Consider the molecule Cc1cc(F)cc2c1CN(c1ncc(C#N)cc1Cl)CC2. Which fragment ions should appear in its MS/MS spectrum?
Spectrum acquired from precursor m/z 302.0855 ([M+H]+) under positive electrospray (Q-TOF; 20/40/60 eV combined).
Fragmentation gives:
minor (0-5%): m/z 266.0486 [C15H9ClN3+]
moderate (5-30%): m/z 103.0295 [C6H3N2+]; 109.0452 [C7H6F+]; 115.0547 [C9H7+]; 128.0623; 129.0701 [C10H9+]; 133.0452 [C9H6F+]; 134.0528 [C9H7F+]; 136.9906 [C6H2ClN2+]; 137.0767 [C9H10F+]; 149.0764 [C10H10F+]; 178.0171 [C8H5ClN3+]; 267.0558 [C15H10ClN3+]; 282.0798 [C16H13ClN3+]
major (30-100%): m/z 166.0172 [C7H5ClN3+]; 302.0862 [C16H14ClFN3+]
CCS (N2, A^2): 169.4
